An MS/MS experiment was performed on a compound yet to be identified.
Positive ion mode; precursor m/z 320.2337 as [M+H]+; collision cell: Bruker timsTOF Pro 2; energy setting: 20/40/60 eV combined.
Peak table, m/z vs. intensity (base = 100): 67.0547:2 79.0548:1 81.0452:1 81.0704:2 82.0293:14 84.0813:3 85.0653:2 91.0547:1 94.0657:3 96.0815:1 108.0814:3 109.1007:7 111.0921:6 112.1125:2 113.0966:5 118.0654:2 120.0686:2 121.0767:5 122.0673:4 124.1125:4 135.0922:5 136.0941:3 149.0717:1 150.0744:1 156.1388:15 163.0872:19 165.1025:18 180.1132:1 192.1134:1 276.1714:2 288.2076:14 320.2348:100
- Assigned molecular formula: C18H29N3O2
- Anyone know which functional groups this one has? amide; methoxy; pyrrolidine; pyrimidine
- Candidate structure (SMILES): CCCC1(COC)CCCN1C(=O)c1cnc(C(C)(C)C)nc1
- Compound: 2-tert-butyl-5-[2-(methoxymethyl)-2-propylpyrrolidine-1-carbonyl]pyrimidine
